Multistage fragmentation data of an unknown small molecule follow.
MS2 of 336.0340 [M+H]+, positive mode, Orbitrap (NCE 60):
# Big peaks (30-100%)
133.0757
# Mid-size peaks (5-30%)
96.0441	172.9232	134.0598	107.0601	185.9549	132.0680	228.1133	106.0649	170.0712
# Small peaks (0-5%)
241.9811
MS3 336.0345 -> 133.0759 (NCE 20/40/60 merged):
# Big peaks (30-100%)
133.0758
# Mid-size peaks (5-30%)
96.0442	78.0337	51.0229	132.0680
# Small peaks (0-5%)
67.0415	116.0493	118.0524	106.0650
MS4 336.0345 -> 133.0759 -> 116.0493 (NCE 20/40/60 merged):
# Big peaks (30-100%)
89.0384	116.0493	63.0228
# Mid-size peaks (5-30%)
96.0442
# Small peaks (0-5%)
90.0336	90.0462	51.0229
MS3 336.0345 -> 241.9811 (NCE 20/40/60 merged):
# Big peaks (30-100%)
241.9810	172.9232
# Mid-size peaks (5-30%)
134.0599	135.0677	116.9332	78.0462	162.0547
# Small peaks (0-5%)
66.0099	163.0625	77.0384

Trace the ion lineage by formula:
C14H15BrN3O2+ -(C6H6BrNO2)-> C8H9N2+ -(H3N)-> C8H6N+
C14H15BrN3O2+ -(C5H6N2)-> C9H9BrNO2+
Question: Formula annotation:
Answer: C14H14BrN3O2
Question: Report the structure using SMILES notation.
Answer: CN(C(=O)c1ccc(Br)o1)C1CN(c2ccccn2)C1
